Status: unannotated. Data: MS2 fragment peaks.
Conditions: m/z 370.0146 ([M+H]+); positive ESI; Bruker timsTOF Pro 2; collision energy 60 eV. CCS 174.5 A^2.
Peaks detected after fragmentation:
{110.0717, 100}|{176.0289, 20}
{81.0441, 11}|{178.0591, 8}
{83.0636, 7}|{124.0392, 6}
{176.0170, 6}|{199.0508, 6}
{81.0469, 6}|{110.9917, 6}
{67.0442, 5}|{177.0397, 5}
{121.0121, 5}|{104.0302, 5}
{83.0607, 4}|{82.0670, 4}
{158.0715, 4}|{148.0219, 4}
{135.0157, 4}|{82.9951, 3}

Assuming [M+H]+, subtracting the adduct gives 370.0146 - 1.0073 = 369.0073 Da for the neutral.
formula_candidates=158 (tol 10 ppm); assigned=C11H10F3N3O4S2; error=+2.3 ppm; rdbe=7
Key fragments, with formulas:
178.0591 C6H7F3N3+, loss of C5H4O4S2
110.0717 C5H8N3+, loss of C6H3F3O4S2
83.0607 C4H7N2+, loss of C7H4F3NO4S2
82.9951 C4H3S+, loss of C7H8F3N3O4S
81.0441 C4H5N2+, loss of C7H6F3NO4S2
Matched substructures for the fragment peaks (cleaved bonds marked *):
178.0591 *Nc1cc(C)n(CC(F)(F)F)n1
110.0717 *Cn1nc(N*)cc1C
83.0607 *c1cc(C)n(*)n1
82.9951 *c1csc(*)c1
Identification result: 5-{[5-methyl-1-(2,2,2-trifluoroethyl)-1H-pyrazol-3-yl]sulfamoyl}thiophene-3-carboxylic acid (C11H10F3N3O4S2) with SMILES Cc1cc(NS(=O)(=O)c2cc(C(=O)O)cs2)nn1CC(F)(F)F.
